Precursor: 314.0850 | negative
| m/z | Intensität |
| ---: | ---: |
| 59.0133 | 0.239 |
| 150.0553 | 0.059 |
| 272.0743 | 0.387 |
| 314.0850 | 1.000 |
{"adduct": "[M-H]-", "candidate_formulas": "C17H17NO3S (-2.0 ppm), C15H11F2N5O (-2.8 ppm), C9H16ClF2N5O3 (+4.1 ppm), C10H23ClN3O2PS (-4.6 ppm), C8H16F2N5O4P (+4.7 ppm); 24 CHNOPSFCl formulas within 5 ppm", "formula": "C17H17NO3S", "neutral_losses": "C2H2O (ketene) to 272.0743", "rdbe": "10", "name": "2-{[4-(acetylamino)phenyl]sulfanyl}benzyl acetate", "smiles": "CC(=O)Nc1ccc(Sc2ccccc2COC(C)=O)cc1", "instrument": "Orbitrap ID-X", "collision_energy": "NCE 20%"}
